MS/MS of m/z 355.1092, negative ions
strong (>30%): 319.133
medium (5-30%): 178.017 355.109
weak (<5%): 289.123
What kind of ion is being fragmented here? [M+Cl]-. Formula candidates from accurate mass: C16H21ClN4O (-1.8 ppm), C14H25O6P (+2.9 ppm), C12H22FN4O3P (-4.9 ppm); 23 CHNOPSFCl formulas within 5 ppm. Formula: C16H21ClN4O. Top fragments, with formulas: 319.133 C16H20ClN4O-, 289.123 C15H18ClN4-, 178.017 C8H5ClN3-. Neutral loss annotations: ClH (hydrogen chloride) to 319.133. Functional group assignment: tertiary amine; benzene ring; morpholine; pyrimidine; aryl chloride. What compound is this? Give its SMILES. Clc1ccc2c(NCCCCN3CCOCC3)ncnc2c1. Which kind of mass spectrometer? Orbitrap ID-X, MSn scans merged into one pseudo-MS2. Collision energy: merged NCE 15/20/40/60.
